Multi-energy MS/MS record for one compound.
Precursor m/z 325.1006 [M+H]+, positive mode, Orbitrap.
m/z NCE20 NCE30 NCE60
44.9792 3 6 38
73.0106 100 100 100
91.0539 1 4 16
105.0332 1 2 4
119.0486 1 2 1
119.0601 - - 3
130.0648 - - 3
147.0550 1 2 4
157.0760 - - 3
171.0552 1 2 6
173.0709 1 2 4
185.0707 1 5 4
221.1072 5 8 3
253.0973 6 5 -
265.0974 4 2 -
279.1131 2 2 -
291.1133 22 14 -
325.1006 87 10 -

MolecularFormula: C18H16N2O2S
Connectivity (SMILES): O=C(Cn1c(=O)n(CC2CS2)c2ccccc21)c1ccccc1
